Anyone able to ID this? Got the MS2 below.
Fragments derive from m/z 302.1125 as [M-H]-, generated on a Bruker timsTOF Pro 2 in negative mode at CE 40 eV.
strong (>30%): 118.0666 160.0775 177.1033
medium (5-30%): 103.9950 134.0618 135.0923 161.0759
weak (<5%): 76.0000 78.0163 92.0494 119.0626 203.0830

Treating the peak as [M-H]- leaves a neutral of 302.1125 + 1.0073 = 303.1198 Da.
Formula: C13H16F3N3O2, +1.0 ppm, RDBE 6 (one of 32 candidates at 10 ppm).
Fragment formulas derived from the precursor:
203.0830 C11H11N2O2-, loss of C2H4F3N
177.1033 C10H13N2O-, loss of C3H2F3NO
135.0923 C8H11N2-, loss of C5H4F3NO2
118.0666 C8H8N-, loss of C5H7F3N2O2
103.9950 C3F2NO-, loss of C10H15FN2O
78.0163 C2H2F2N-, loss of C11H13FN2O2
76.0000 C2F2N-, loss of C11H15FN2O2
The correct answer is N-[3-(1-{[(2,2,2-trifluoroethyl)carbamoyl]amino}ethyl)phenyl]acetamide, C13H16F3N3O2, SMILES CC(=O)Nc1cccc(C(C)NC(=O)NCC(F)(F)F)c1.
